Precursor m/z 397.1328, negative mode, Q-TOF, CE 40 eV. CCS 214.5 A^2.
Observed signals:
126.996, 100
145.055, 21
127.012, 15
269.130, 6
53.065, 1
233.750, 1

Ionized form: [M-H]-
Neutral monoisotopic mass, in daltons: 398.1397
Formulas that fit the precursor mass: C22H23ClN2O3 (+0.9 ppm), C20H22N4O3S (-3.0 ppm), C22H26Cl2F2 (+5.3 ppm); 153 CHNOPSFCl formulas within 10 ppm
Composition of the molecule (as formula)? C22H23ClN2O3
Annotated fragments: 269.130 C16H17N2O2-, 126.996 C6H4ClO-
Which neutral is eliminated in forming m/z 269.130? C6H5ClO
Proposed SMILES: O=C1Cc2cc(CCCC(=O)N3CCC(Oc4cccc(Cl)c4)C3)ccc2N1
